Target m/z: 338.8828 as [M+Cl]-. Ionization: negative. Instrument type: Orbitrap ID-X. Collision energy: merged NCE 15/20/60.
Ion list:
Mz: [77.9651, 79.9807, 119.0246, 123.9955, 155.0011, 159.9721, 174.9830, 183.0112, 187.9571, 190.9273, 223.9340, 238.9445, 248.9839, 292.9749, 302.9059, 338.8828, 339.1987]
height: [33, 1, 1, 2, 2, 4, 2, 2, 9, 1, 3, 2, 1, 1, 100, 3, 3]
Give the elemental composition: C6H6Cl2N2O4S2
Annotation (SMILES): NS(=O)(=O)c1cc(Cl)c(Cl)c(S(N)(=O)=O)c1
Identify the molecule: dichlorphenamide
